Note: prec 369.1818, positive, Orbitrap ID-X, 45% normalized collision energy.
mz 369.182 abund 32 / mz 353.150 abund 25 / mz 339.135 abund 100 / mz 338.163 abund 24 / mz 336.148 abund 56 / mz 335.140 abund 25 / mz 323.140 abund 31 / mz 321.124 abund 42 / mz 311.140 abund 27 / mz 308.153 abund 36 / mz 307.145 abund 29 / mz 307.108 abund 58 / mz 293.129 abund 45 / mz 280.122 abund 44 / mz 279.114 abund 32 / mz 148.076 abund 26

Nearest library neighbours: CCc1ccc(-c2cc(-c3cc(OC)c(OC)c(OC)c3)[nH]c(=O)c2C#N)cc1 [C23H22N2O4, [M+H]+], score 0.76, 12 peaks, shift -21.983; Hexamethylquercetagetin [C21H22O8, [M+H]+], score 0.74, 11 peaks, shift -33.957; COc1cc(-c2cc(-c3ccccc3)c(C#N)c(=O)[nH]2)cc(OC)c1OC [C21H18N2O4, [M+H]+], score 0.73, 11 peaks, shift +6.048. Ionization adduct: [M+H]+. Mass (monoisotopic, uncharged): 368.1736. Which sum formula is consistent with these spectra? C21H24N2O4. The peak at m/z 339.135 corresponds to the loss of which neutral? C2H6. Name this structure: Tubulin inhibitor 1. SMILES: CCOc1ccc(-c2cn(C)nc2-c2cc(OC)c(OC)c(OC)c2)cc1.
